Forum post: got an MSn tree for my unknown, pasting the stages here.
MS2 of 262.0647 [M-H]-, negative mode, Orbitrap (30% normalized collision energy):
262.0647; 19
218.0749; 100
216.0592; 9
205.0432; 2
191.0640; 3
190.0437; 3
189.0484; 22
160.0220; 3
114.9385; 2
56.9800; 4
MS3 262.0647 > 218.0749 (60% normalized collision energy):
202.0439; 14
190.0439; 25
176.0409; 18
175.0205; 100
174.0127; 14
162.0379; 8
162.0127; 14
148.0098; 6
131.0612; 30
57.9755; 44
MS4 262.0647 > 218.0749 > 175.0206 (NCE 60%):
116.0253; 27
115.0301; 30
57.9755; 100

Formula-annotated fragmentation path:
C12H12N3O2S- -(CO2)-> C11H12N3S- -(C3H7)-> C8H5N3S-
1. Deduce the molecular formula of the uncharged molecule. C12H13N3O2S
2. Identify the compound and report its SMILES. O=C(O)CNc1ncnc2sc3c(c12)CCCC3
